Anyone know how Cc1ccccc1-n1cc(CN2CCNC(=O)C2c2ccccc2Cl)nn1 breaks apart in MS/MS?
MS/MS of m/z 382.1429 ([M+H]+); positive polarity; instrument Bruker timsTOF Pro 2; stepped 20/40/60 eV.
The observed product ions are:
382.144  14 <C20H21ClN5O+>
354.145  20
309.116  5
247.064  11
211.064  29 <C10H12ClN2O+>
195.069  5 <C10H12ClN2+>
194.061  10
193.054  5 <C10H10ClN2+>
183.069  10 <C9H12ClN2+>
144.082  100 <C10H10N+>
143.074  29 <C10H9N+>
142.066  13 <C10H8N+>
140.027  15 <C7H7ClN+>
129.058  7 <C9H7N+>
128.050  5 <C9H6N+>
117.065  8
115.055  17
91.055  11 <C7H7+>
CCS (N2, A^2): 191.7
